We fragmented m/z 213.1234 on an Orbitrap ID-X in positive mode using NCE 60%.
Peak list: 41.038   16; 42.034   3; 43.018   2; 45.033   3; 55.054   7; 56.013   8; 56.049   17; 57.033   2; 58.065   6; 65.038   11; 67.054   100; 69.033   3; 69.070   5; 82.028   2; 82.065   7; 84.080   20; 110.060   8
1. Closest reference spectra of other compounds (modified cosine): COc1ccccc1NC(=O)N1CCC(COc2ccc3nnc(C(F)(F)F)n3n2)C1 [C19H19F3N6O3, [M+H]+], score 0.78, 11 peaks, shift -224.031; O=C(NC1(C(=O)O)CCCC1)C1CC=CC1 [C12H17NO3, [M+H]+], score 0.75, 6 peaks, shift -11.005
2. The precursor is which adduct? [M+H]+
3. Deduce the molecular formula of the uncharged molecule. C10H16N2O3
4. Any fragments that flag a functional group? 84.080 = tetrahydropyridinium (piperidine type)
5. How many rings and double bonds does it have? 4
6. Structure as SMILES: C(=O)(NC1CC1)N1CCC(C(=O)O)CC1
